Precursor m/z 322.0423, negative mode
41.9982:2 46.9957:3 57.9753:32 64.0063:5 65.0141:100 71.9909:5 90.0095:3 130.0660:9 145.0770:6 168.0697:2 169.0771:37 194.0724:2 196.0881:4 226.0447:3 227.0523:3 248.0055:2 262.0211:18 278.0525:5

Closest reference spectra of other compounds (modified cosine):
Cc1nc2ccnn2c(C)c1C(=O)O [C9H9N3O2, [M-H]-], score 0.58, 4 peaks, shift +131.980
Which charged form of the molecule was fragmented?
[M-H]-
Which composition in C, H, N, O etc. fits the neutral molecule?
C14H14ClN3O2S
Observed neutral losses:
CO2 (carbon dioxide) to 278.0525, C2H4O2 (acetic acid) to 262.0211
What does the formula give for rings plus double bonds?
9
Class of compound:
Organosulfur compounds > Thioethers > Aryl thioethers
Present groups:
carboxylic acid, aniline nitrogen, thioether, benzene ring, pyrimidine, aryl chloride
Structure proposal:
c1(Nc2cc(Cl)nc(SCC(=O)O)n2)cccc(C)c1C
Library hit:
Pirinixic acid
Which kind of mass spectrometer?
Orbitrap ID-X
CE:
NCE 60
